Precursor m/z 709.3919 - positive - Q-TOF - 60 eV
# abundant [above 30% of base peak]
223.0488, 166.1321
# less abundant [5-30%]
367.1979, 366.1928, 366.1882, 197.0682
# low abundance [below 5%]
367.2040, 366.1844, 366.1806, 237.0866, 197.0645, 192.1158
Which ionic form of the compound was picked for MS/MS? [2M+Na]+. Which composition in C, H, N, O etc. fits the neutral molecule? C18H25N5O2. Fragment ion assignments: 223.0488 C11H8N2NaO2+; 197.0682 C10H10N2NaO+; 166.1321 C7H17N3Na+. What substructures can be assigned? tertiary amine, urea, benzene ring, piperazine. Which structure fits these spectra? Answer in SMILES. CN1CCN(C)C(CNC(=O)NCc2coc(-c3ccccc3)n2)C1.
